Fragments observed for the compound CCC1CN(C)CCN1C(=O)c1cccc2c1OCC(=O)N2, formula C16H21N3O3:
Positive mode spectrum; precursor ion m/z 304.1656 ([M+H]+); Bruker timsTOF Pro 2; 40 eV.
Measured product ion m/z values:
105.034 4
106.029 6
120.045 3
146.024 4
148.040 32
176.035 100
Ion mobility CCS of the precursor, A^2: 172.1
